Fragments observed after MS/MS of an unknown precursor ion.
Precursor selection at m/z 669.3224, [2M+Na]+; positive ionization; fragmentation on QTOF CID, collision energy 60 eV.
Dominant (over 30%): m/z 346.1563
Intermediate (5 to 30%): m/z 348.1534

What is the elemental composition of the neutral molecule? C16H25N3O2S. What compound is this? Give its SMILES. Cn1ncc2c1CCCN(S(=O)(=O)CC13CCC(CC1)C3)C2. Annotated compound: 5-({bicyclo[2.2.1]heptan-1-yl}methanesulfonyl)-1-methyl-1H,4H,5H,6H,7H,8H-pyrazolo[4,3-c]azepine.
